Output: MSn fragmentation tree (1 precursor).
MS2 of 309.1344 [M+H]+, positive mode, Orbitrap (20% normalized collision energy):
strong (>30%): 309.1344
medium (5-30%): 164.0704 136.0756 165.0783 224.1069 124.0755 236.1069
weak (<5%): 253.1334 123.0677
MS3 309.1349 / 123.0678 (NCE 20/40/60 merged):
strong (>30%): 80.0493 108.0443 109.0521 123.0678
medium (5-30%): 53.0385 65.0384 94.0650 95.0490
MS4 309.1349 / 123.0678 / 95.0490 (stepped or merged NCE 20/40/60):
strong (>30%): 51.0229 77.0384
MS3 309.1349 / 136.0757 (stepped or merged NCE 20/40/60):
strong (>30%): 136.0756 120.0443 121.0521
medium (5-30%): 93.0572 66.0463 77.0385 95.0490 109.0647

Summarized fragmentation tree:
C17H17N4O2+, minus C10H8N3O gives C7H9NO+, minus CH2N gives C6H7O+
C17H17N4O2+, minus C9H7N3O gives C8H10NO+
Formula	C17H16N4O2
Smiles	c1(OC)ccccc1NC(=O)Cn1cc(-c2ccccc2)nn1
